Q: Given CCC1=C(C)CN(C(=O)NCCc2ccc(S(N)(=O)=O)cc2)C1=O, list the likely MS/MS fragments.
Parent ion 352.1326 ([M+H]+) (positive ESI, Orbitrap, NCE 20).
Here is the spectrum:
(124.0756 6)(C7H10NO+) (126.0911 100)(C7H12NO+) (167.0160 11)(C8H7O2S+) (181.0971 8)(C9H13N2O2+) (335.1057 9)(C16H19N2O4S+) (352.1317 12)(C16H22N3O4S+)
